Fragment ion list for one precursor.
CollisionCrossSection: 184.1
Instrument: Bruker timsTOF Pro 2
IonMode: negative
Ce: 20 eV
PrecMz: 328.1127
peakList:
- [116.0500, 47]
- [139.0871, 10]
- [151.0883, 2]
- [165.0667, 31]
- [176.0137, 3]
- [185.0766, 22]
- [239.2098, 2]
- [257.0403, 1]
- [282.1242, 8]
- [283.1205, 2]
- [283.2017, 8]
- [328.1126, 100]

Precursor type [M-H]-; M(neutral) = 328.1127 + 1.0073 = 329.1200 Da.
Mass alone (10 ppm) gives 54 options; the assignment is C17H19N3O2S, error +0.5 ppm, RDBE 10.
How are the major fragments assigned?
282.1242 C16H16N3O2-, loss of CH2S
185.0766 C8H13N2OS-, loss of C9H5NO
165.0667 C8H9N2O2-, loss of C9H9NS
139.0871 C7H11N2O-, loss of C10H7NOS
116.0500 C8H6N-, loss of C9H12N2O2S
Solution: N-(cyclopropylmethyl)-3-(1H-indole-3-carbonyl)-1,3-thiazolidine-4-carboxamide (C17H19N3O2S), SMILES O=C(NCC1CC1)C1CSCN1C(=O)c1c[nH]c2ccccc12.
